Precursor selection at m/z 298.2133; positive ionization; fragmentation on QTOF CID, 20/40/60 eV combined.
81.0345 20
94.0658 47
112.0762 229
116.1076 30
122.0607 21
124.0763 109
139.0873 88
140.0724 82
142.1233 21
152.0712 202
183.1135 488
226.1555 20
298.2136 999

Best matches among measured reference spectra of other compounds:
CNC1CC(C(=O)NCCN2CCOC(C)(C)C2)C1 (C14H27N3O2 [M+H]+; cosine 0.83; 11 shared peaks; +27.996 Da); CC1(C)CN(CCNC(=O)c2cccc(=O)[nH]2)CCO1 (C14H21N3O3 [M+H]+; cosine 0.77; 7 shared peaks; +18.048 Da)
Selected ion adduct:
[M+H]+
Candidate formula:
C15H27N3O3
Proposed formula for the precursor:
C15H28N3O3+
Assign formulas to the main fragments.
183.1135 C9H15N2O2+, 152.0712 C8H10NO2+, 140.0724 C7H10NO2+, 139.0873 C7H11N2O+, 124.0763 C7H10NO+, 116.1076 C6H14NO+, 112.0762 C6H10NO+, 94.0658 C6H8N+
Assigned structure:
CN1CCC(C(=O)NCCN2CCOCC2(C)C)CC1=O
